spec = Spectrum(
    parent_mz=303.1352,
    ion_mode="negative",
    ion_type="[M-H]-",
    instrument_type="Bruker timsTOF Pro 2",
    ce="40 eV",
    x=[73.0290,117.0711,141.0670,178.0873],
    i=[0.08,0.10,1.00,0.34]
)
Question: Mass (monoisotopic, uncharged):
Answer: 304.1423
Question: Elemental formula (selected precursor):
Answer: C16H19N2O4-
Question: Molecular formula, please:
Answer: C16H20N2O4
Question: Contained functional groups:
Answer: carboxylic acid, amide, lactam, benzene ring
Question: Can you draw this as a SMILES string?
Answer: CC(C(=O)O)C(NC(=O)CN1CCCC1=O)c1ccccc1
